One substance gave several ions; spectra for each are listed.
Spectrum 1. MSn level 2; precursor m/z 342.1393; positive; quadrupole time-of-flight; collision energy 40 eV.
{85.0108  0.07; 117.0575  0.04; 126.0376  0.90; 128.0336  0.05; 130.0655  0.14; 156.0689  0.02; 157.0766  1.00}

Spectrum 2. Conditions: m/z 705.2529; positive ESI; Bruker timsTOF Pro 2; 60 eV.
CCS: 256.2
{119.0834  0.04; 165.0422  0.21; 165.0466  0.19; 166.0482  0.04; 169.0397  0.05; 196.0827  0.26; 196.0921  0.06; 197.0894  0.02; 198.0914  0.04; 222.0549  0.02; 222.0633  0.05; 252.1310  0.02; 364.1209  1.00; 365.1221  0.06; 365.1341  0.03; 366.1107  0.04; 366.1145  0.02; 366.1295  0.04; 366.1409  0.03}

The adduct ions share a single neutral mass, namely 341.1320 from 342.1393 as [M+H]+; 341.1318 from 705.2529 as [2M+Na]+.
Give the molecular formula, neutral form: C17H19N5OS. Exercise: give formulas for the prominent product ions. from the [2M+Na]+ precursor, 364.1209 C17H19N5NaOS+, 222.0633 C11H9N3NaO+, 165.0466 C6H10N2NaS+, 165.0422 C9H6N2Na+. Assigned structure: Cc1nc(C(C)NC(=O)NCc2ccccc2-n2cccn2)cs1.
